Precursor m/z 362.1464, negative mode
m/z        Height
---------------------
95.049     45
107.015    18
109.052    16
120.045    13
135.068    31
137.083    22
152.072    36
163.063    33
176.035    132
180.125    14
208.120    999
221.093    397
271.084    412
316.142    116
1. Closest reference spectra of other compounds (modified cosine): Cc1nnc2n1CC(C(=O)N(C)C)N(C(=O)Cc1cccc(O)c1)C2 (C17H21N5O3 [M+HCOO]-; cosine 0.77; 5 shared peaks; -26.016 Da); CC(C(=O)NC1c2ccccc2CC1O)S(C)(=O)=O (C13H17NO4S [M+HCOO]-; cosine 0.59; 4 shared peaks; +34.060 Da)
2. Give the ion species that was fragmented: [M+HCOO]-
3. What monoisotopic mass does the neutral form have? 317.1488
4. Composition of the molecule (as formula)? C15H19N5O3
5. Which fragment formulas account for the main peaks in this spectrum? 316.142 C15H18N5O3-, 271.084 C13H11N4O3-, 221.093 C11H13N2O3-, 208.120 C9H14N5O-, 176.035 C9H6NO3-
6. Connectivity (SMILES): Cc1nnc2n1CC(C(=O)N(C)C)N(C(=O)Cc1ccoc1)C2
7. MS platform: Bruker timsTOF Pro 2
8. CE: 20/40/60 eV combined
9. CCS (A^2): 178.6
